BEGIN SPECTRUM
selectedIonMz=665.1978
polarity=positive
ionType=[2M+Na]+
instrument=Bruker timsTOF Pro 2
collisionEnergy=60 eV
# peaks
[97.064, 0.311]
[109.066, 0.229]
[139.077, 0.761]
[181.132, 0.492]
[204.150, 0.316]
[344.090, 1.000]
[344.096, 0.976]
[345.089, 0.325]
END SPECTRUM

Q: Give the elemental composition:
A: C16H19NO4S
Q: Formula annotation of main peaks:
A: 109.066 C7H9O+; 97.064 C6H9O+
Q: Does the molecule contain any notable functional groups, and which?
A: amide, methoxy, furan, thiophene
Q: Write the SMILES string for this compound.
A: COCC(NC(=O)c1cc2c(s1)CCOC2)c1ccc(C)o1
